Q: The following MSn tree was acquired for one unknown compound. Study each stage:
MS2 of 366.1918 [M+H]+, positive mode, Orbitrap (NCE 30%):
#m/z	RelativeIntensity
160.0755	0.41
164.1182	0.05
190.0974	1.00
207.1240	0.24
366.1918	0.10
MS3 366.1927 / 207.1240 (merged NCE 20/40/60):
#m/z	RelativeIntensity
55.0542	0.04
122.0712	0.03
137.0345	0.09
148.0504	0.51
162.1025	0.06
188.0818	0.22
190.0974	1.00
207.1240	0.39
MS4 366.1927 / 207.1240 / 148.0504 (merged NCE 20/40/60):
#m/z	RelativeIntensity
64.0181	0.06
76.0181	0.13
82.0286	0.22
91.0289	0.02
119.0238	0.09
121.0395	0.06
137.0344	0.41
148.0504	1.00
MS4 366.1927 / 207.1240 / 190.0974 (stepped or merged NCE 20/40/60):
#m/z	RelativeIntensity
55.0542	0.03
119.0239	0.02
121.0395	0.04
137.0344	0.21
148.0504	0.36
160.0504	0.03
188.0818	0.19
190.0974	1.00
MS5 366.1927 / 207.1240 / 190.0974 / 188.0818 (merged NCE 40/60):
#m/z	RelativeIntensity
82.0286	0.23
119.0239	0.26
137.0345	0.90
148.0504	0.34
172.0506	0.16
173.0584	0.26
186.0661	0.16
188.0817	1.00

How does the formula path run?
C20H24N5O2+, minus C10H9NO gives C10H15N4O+, minus C3H9N gives C7H6N3O+
C20H24N5O2+, minus C10H9NO gives C10H15N4O+, minus H3N gives C10H12N3O+, minus H2 gives C10H10N3O+
Molecular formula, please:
C20H23N5O2
Which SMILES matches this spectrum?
O=C(Nc1ccc(N2CCCC2)nc1)NC1CC(=O)N(c2ccccc2)C1
Identify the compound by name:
3-(5-oxo-1-phenylpyrrolidin-3-yl)-1-[6-(pyrrolidin-1-yl)pyridin-3-yl]urea
